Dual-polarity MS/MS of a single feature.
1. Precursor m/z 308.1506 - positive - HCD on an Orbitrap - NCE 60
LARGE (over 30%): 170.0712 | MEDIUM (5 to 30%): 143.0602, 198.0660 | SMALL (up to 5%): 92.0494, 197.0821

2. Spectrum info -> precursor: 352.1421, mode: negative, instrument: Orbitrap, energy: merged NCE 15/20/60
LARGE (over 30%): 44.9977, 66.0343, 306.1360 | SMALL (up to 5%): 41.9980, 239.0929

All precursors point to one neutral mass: 307.1433 from 308.1506 as [M+H]+, 307.1439 from 352.1421 as [M+HCOO]-.
Q: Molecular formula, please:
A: C17H17N5O
Q: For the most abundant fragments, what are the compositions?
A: from the [M+HCOO]- precursor, 306.1360 C17H16N5O-, 66.0343 C4H4N-
Q: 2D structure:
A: N(CCn1cccc1)C(=O)c1cccc(Nc2ncccn2)c1
